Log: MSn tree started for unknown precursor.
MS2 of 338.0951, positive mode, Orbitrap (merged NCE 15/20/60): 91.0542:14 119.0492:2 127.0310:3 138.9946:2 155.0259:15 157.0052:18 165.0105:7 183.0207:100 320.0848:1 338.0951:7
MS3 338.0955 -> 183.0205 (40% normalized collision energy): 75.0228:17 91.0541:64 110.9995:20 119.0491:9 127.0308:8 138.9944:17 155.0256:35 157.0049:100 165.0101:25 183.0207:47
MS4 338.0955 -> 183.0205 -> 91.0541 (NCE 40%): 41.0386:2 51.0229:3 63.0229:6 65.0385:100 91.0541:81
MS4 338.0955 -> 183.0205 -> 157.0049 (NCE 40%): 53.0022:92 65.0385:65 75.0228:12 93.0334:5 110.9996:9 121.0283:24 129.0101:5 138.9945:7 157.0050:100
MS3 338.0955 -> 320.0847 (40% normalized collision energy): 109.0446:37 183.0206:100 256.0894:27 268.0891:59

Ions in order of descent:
C17H18ClFNO3+ -(C8H10FNO)-> C9H8ClO2+ -(C2HClO2)-> C7H7+
C17H18ClFNO3+ -(C8H10FNO)-> C9H8ClO2+ -(C2H2)-> C7H6ClO2+
C17H18ClFNO3+ -(H2O)-> C17H16ClFNO2+
Q: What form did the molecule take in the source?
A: [M+H]+
Q: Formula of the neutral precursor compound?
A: C17H17ClFNO3
Q: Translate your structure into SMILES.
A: OC(CNCc1cc(Cl)c2c(c1)OCCO2)c1ccccc1F
